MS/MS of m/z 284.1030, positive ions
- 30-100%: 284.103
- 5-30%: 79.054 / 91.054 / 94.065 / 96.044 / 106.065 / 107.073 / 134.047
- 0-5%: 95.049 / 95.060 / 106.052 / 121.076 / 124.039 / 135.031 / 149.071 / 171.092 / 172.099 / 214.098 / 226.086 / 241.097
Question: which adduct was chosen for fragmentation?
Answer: [M+H]+
Question: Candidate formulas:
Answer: C15H13N3O3 (+0.1 ppm), C13H15F2N3S (+0.9 ppm), C10H14ClN7O (+3.1 ppm); 15 CHNOPSFCl formulas within 5 ppm
Question: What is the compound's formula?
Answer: C15H13N3O3
Question: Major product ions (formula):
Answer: 91.054 C7H7+, 79.054 C6H7+
Question: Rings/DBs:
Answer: 11
Question: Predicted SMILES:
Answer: Cc1ccc(-n2c(-c3ccc(O)cc3O)n[nH]c2=O)cc1
Question: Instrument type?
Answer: Orbitrap ID-X, MSn scans merged into one pseudo-MS2
Question: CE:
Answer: merged NCE 15/20/40/60
